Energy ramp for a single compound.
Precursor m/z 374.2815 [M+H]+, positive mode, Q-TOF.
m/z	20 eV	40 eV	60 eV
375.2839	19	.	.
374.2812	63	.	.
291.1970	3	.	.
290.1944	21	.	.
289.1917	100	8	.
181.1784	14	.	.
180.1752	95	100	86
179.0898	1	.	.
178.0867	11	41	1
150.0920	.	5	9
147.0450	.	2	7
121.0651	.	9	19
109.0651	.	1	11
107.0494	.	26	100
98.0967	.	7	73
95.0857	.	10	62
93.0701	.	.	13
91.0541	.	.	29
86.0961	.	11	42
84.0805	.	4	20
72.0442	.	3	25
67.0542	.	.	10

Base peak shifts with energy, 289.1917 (C17H25N2O2+) first, then 107.0494 (C7H7O+) at the top of the ramp.
Exercise: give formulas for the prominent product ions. 289.1917 C17H25N2O2+, 180.1752 C12H22N+, 178.0867 C10H12NO2+, 121.0651 C8H9O+, 109.0651 C7H9O+, 107.0494 C7H7O+, 98.0967 C6H12N+, 95.0857 C7H11+. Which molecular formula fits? C22H35N3O2. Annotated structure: CNC(=O)COc1ccccc1CNCC1(N2CCCCC2)CCCCC1.
